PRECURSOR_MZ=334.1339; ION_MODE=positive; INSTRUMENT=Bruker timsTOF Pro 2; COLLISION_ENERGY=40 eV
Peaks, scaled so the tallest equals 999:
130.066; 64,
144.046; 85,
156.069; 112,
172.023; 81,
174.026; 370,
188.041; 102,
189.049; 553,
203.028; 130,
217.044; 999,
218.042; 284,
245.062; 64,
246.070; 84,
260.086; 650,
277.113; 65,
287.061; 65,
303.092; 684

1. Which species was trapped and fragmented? [M+H]+
2. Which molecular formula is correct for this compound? C15H19N5O2S
3. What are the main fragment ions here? 303.092 C14H15N4O2S+, 260.086 C13H14N3OS+, 217.044 C11H9N2OS+, 203.028 C10H7N2OS+, 189.049 C10H9N2S+, 188.041 C10H8N2S+, 174.026 C9H6N2S+, 144.046 C9H6NO+
4. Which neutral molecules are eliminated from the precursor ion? CH5N (methylamine) to 303.092
5. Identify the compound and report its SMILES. CNC(=O)NCCNC(=O)c1cccc(-n2ccnc2SC)c1
